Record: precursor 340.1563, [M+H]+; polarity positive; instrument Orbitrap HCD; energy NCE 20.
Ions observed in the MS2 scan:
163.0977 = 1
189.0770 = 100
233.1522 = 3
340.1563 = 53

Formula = C18H18FN5O
Groups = amide, benzene ring, pyrazole, aryl fluoride
Smiles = Cn1cc(-c2nn(C)cc2C(=O)Nc2ccc(F)c(C3CC3)c2)cn1
